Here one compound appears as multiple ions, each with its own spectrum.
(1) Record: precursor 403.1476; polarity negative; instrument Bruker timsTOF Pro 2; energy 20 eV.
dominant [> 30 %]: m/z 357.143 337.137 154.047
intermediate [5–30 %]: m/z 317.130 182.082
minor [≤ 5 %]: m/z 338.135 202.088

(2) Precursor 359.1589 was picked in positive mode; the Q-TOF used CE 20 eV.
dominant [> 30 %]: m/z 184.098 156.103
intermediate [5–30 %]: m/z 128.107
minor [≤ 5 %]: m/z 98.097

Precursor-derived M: 358.1494 from 403.1476 as [M+HCOO]-; 358.1516 from 359.1589 as [M+H]+.
1. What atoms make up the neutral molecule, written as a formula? C17H21F3N2O3
2. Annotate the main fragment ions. from the [M+HCOO]- precursor, 357.143 C17H20F3N2O3-, 337.137 C17H19F2N2O3-, 317.130 C17H18FN2O3-, 182.082 C9H12NO3-, 154.047 C8H6F2N-
3. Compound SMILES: C1CCN(CC(=O)NCCc2ccc(F)c(F)c2F)C(=O)C(OC)C1
